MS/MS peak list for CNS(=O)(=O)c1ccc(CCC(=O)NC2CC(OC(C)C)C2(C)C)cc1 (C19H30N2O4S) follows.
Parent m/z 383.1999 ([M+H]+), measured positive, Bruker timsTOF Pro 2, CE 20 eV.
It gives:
peakList <- data.frame(mz = c(341.154, 323.143, 98.097, 81.071, 383.201, 243.081, 226.054, 116.108, 255.080),
  h = c(1.00, 0.97, 0.68, 0.15, 0.14, 0.07, 0.04, 0.03, 0.03))
